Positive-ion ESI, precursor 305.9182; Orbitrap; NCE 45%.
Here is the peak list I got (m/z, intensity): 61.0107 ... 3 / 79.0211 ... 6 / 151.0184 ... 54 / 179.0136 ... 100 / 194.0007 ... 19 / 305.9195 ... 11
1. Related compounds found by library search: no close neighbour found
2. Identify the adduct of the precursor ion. [M+H]+
3. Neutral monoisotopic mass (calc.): 304.9104
4. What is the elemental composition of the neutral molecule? C9H5ClINO
5. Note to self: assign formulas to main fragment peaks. 179.0136 C9H6ClNO+, 151.0184 C8H6ClN+
6. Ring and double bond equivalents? 7
7. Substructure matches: phenol; benzene ring; pyridine; aryl chloride
8. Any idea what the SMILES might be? Oc1c(I)cc(Cl)c2cccnc12
9. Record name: clioquinol
